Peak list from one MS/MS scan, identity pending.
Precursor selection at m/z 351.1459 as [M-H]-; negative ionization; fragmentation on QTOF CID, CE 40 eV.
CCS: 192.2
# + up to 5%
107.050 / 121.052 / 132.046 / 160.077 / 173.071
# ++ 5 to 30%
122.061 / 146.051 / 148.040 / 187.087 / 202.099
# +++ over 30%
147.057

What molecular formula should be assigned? C19H20N4O3
SMILES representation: Cc1ccc2oc(NCC(O)CNc3nc4cc(C)ccc4o3)nc2c1
Molecule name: 1,3-bis[(5-methyl-1,3-benzoxazol-2-yl)amino]propan-2-ol
